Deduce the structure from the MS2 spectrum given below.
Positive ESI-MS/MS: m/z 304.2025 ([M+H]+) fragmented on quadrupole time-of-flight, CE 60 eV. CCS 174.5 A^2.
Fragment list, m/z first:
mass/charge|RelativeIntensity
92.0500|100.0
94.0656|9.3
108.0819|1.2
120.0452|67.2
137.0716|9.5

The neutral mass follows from [M+H]+ as 304.2025 - 1.0073 = 303.1952 Da.
formula_candidates=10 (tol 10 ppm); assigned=C17H25N3O2; error=+1.8 ppm; rdbe=7
Here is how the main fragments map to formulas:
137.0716 C7H9N2O+, loss of C10H17NO
120.0452 C7H6NO+, loss of C10H20N2O
94.0656 C6H8N+, loss of C11H18N2O2
92.0500 C6H6N+, loss of C11H20N2O2
Suggested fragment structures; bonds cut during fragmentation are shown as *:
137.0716 *NC(=O)c1cnccc1C
120.0452 *C(=O)c1cnccc1C
94.0656 *c1cnccc1C
92.0500 *c1cnccc1C
We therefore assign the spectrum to COC1CCN(C2CCCC2NC(=O)c2cnccc2C)C1, a compound of formula C17H25N3O2.
